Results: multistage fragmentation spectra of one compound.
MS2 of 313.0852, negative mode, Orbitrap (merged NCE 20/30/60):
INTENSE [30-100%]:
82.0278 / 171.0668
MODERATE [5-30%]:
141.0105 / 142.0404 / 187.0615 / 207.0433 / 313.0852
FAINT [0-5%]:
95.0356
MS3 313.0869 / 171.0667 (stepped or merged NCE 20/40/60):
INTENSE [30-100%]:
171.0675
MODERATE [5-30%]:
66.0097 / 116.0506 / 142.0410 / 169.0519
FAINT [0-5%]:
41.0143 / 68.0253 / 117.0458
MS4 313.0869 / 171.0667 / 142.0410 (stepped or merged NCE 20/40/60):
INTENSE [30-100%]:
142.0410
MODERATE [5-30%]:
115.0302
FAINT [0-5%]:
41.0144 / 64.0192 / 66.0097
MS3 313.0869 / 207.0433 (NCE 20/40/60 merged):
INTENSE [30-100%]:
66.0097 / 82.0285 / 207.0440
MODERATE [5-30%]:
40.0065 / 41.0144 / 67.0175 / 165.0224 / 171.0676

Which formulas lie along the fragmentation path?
C16H14ClN4O-, minus C7H7ClO gives C9H7N4-, minus CH3N gives C8H4N3-
1. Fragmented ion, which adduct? [M-H]-
2. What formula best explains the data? C16H15ClN4O
3. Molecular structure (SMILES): n1cnc(NCc2ccccc2OCc2cccc(Cl)c2)[nH]1
